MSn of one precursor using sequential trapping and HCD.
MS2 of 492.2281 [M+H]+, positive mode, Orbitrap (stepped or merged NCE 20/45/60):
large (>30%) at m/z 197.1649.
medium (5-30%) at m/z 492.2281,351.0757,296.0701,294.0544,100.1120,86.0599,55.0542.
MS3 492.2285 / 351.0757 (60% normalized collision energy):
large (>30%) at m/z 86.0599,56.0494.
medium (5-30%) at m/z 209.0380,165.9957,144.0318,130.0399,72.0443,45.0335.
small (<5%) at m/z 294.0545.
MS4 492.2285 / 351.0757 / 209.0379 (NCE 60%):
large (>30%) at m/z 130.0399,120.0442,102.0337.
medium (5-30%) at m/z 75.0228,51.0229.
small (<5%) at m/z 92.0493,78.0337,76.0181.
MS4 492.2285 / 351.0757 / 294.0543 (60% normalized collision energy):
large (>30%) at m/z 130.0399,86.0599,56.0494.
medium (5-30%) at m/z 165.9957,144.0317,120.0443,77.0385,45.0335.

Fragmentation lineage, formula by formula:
C23H34N5O5S+, minus C9H19N gives C14H15N4O5S+, minus C2H3NO gives C12H12N3O4S+
Question: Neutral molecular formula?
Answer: C23H33N5O5S
Question: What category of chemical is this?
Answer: Benzene and substituted derivatives / Benzenesulfonamides
Question: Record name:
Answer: N-[3-(AZEPAN-1-YL)BUTYL]-5-[4-(MORPHOLINE-4-SULFONYL)PHENYL]-1,3,4-OXADIAZOLE-2-CARBOXAMIDE
Question: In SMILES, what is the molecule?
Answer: c1(C(=O)NCCC(C)N2CCCCCC2)nnc(-c2ccc(S(=O)(=O)N3CCOCC3)cc2)o1
